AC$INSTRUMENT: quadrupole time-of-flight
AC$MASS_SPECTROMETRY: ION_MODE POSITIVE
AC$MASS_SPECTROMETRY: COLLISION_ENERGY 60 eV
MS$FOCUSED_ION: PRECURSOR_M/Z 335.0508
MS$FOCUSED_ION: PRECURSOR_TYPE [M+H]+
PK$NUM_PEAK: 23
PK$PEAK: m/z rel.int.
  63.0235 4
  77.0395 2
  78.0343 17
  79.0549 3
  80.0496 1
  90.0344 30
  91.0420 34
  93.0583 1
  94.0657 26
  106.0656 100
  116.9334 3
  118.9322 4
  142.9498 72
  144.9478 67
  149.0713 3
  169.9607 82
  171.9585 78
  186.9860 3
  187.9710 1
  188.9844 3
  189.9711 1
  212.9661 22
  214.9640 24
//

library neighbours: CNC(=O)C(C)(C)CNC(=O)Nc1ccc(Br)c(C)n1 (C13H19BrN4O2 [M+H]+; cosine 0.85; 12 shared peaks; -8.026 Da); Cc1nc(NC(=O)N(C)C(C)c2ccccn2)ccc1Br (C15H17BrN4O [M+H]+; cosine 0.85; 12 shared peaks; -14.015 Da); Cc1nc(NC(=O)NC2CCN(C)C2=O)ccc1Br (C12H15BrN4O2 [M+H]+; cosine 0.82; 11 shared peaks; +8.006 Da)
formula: C14H15BrN4O
fragments: 169.9607 C6H5BrN+, 106.0656 C7H8N+, 91.0420 C6H5N+
smiles: Cc1nc(NC(=O)NCCc2ccccn2)ccc1Br
name: 3-(5-bromo-6-methylpyridin-2-yl)-1-[2-(pyridin-2-yl)ethyl]urea
